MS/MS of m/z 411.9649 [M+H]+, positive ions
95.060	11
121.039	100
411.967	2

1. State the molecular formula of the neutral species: C15H15Br2N3O
2. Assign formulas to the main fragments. 121.039 C6H5N2O+, 95.060 C5H7N2+
3. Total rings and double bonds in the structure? 9
4. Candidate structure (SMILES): CC(C)c1cc(Br)c(NC(=O)Nc2cccnc2)c(Br)c1
5. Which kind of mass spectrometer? Orbitrap ID-X
6. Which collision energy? NCE 30
